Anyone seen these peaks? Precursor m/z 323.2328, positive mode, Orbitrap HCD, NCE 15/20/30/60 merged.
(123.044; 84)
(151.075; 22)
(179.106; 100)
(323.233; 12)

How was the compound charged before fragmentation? [M+H]+
Monoisotopic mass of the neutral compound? 322.2256
Possible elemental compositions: C16H32F2N2S (+0.3 ppm), C18H30N2O3 (-0.4 ppm), C11H30N8OS (-2.5 ppm), C15H31FN2O4 (-3.9 ppm); 7 CHNOPSFCl formulas within 5 ppm
Proposed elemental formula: C18H30N2O3
Suggested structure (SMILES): c1(OCC)cc(CNCCCN2CCOCC2)ccc1OCC
